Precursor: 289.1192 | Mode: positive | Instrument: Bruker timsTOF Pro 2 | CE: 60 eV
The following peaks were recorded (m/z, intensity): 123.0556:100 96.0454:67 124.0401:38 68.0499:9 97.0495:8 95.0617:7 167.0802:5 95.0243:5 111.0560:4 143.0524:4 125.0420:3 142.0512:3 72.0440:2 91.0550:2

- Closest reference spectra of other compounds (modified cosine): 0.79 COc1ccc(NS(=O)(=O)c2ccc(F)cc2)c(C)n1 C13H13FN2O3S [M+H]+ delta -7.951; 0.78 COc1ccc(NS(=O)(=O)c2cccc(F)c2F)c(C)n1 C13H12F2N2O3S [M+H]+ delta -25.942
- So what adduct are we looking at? [M+H]+
- Give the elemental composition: C15H16N2O4
- Write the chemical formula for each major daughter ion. 124.0401 C6H6NO2+, 123.0556 C6H7N2O+, 96.0454 C5H6NO+
- Identify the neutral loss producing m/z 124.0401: C9H11NO2
- Substructures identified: amide, phenol, benzene ring
- Assigned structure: CCc1nc(C(=O)N2CCOc3cc(O)ccc3C2)co1
